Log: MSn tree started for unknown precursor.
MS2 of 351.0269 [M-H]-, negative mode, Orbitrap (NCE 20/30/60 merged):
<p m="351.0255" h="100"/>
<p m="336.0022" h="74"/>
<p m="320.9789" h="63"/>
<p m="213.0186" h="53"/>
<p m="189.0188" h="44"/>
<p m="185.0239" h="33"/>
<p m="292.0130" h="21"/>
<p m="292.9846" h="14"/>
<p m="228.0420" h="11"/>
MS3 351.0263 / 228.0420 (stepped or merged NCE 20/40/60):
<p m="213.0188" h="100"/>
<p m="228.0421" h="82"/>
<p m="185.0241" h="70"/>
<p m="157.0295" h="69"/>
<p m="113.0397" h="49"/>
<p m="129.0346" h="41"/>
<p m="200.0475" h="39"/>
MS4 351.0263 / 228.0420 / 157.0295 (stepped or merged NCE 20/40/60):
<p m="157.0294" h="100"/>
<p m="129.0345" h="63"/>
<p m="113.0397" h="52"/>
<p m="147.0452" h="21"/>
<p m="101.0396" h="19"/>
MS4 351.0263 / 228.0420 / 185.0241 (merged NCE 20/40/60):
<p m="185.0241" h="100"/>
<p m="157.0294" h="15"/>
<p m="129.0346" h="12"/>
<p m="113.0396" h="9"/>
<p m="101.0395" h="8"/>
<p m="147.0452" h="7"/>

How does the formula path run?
C16H12ClO7-, minus C3H4ClO3 gives C13H8O4-, minus C3H3O2 gives C10H5O2-
C16H12ClO7-, minus C3H4ClO3 gives C13H8O4-, minus C2H3O gives C11H5O3-
FORMULA	C16H13ClO7
CLASS	Isocoumarins and derivatives
NP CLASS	Shikimates and Phenylpropanoids; Coumarins; Isocoumarins
SMILES	COC1=C(Cl)C(C)(O)c2c(oc(=O)c3c(O)cc(OC)cc23)C1=O
NAME	(1R)-2-chloro-1,7-dihydroxy-3,9-dimethoxy-1-methylbenzo[c]chromene-4,6-dione
REPORTED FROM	Rhizopycnis vagum
